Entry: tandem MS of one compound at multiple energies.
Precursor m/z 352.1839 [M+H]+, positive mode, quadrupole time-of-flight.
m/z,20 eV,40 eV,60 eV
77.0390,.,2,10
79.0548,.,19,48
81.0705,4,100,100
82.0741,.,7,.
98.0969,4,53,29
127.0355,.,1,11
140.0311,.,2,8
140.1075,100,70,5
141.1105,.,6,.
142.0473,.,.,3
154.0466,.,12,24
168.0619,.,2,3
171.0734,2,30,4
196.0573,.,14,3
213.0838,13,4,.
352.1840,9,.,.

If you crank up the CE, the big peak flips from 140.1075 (C8H14NO+) to 81.0705 (C6H9+).
1. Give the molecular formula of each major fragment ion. 213.0838 C10H11F2N2O+, 196.0573 C10H8F2NO+, 171.0734 C8H9F2N2+, 154.0466 C8H6F2N+, 140.1075 C8H14NO+, 127.0355 C7H5F2+, 98.0969 C6H12N+, 81.0705 C6H9+
2. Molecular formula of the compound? C18H23F2N3O2
3. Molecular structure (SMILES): CC(=O)NC1CCC(NC2CC(=O)N(c3c(F)cccc3F)C2)CC1
4. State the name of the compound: N-(4-{[1-(2,6-difluorophenyl)-5-oxopyrrolidin-3-yl]amino}cyclohexyl)acetamide
